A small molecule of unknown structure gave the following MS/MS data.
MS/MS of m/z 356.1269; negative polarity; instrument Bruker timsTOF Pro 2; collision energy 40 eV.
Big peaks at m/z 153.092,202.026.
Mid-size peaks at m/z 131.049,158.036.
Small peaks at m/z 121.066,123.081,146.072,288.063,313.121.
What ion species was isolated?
[M-H]-
Calculate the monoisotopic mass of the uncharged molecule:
357.1325
Identify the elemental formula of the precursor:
C18H18N3O5-
Give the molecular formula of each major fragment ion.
202.026 C9H4N3O3-; 158.036 C8H4N3O-; 153.092 C9H13O2-; 131.049 C9H7O-; 123.081 C8H11O-; 121.066 C8H9O-
Propose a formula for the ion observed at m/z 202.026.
C9H4N3O3-
Interpret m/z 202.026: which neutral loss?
C9H14O2
Molecular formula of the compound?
C18H19N3O5
What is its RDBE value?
11
What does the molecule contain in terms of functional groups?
ester; amide; methoxy; benzene ring
Name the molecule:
methyl 2-{[3-(5-oxo-4,5-dihydro-1,2,4-oxadiazol-3-yl)phenyl]carbamoyl}spiro[3.3]heptane-2-carboxylate
Structural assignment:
COC(=O)C1(C(=O)Nc2cccc(-c3noc(=O)[nH]3)c2)CC2(CCC2)C1
